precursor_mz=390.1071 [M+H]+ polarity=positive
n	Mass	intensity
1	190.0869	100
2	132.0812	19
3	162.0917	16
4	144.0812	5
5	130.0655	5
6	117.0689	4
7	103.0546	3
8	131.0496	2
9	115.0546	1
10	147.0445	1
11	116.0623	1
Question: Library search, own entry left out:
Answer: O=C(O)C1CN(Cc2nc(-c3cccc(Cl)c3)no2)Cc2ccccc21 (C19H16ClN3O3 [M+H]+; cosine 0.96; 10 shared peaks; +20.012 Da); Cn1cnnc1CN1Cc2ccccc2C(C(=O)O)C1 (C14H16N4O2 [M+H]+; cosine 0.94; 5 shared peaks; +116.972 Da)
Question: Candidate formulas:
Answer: C10H16F4N7O3P (+2.5 ppm), C19H14F3N3O3 (+2.8 ppm), C15H29Cl2NO2S2 (-4.8 ppm); 152 CHNOPSFCl formulas within 10 ppm
Question: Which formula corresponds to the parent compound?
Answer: C19H14F3N3O3
Question: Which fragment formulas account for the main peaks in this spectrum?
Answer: 162.0917 C10H12NO+, 144.0812 C10H10N+, 132.0812 C9H10N+, 130.0655 C9H8N+, 117.0689 C9H9+
Question: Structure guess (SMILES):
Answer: c1ccc2c(c1)CN(Cc1nc(-c3cc(F)c(F)c(F)c3)no1)CC2C(=O)O
Question: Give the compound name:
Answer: 2-{[3-(3,4,5-trifluorophenyl)-1,2,4-oxadiazol-5-yl]methyl}-1,2,3,4-tetrahydroisoquinoline-4-carboxylic acid
Question: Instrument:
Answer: Bruker timsTOF Pro 2
Question: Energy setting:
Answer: 40 eV
Question: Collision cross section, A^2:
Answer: 190.7
